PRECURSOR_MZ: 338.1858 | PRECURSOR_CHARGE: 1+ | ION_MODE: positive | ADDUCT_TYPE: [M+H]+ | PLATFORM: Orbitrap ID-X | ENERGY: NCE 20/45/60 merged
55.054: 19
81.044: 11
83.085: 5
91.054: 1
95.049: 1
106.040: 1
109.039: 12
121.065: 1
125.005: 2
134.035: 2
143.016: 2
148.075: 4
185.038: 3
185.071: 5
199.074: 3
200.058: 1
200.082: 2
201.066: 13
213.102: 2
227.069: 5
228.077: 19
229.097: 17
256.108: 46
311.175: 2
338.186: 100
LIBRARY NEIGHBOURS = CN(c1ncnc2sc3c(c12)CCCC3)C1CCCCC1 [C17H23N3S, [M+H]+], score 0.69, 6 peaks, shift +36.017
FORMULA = C20H23N3O2
PRECURSOR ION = C20H24N3O2+
SMILES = c1cc(OCC)ccc1-c1cc2c(=O)n(CC3CCCC3)ccn2n1
